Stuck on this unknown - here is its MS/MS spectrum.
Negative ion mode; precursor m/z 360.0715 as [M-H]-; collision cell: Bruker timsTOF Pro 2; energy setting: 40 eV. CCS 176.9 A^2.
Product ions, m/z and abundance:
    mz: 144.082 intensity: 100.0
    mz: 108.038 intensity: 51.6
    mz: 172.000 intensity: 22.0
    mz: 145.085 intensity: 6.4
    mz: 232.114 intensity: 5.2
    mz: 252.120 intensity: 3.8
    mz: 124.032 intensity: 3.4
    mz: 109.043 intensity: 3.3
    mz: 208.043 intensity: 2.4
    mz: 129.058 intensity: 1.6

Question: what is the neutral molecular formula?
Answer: C18H16FNO4S
Question: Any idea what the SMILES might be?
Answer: Cc1cc(F)c(S(=O)(=O)N2CC3(CC3)c3ccccc32)cc1C(=O)O
